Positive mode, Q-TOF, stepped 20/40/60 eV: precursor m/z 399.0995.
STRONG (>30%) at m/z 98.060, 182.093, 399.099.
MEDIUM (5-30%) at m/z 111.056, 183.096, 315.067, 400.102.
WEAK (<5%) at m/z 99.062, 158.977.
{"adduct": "[M+H]+", "formula": "C17H20Cl2N4O3", "smiles": "Cc1nnc(C2CN(CC(=O)N(C)Cc3cc(Cl)cc(Cl)c3)CCO2)o1"}
